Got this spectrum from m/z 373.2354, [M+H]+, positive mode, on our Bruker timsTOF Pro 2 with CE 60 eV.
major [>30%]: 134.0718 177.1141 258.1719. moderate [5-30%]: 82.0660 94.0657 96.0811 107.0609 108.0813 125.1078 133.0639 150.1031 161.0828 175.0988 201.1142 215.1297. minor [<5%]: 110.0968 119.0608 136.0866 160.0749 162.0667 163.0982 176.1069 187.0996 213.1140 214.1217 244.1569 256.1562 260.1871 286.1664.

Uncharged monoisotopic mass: 372.2274. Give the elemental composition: C19H28N6O2. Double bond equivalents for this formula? 9. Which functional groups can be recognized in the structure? tertiary amine, aniline nitrogen, urea, pyrrolidine. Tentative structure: C=CC(C)ONC(=O)N1CCc2nnc(N3CC4CN(C)CC4C3)cc2C1.
